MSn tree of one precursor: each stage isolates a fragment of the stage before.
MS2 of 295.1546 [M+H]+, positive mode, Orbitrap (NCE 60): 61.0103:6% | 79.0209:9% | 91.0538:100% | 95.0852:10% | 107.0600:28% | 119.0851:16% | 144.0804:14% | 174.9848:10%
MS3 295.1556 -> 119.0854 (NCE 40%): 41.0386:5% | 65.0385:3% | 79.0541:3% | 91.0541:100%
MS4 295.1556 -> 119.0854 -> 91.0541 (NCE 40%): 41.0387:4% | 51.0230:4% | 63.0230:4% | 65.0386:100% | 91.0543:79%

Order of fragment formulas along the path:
C17H19N4O+ -(C8H8N4O)-> C9H11+ -(C2H4)-> C7H7+
1. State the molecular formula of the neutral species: C17H18N4O
2. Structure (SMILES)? c1cccc(C(C)(C)c2noc(C(C)c3cnccn3)n2)c1
